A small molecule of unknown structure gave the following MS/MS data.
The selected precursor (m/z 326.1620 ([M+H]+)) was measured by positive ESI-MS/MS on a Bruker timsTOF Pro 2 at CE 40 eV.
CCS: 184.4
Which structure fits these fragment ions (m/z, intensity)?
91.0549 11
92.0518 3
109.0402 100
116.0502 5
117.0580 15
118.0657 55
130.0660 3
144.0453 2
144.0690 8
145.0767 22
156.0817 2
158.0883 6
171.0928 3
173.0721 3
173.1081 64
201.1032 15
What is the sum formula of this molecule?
C17H19N5O2
Compound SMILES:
Cn1cnc(C(=O)NC2CC(=O)N(C3CC3)C2c2cccnc2)c1
